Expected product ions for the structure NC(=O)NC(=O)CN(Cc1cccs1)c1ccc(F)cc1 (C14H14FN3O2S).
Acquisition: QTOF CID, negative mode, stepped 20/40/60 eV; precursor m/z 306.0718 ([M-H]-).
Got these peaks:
92.053: 70
112.021: 155
150.034: 164
162.037: 79
184.024: 55
263.065: 1000
280.055: 54
306.071: 943
CCS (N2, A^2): 194.8
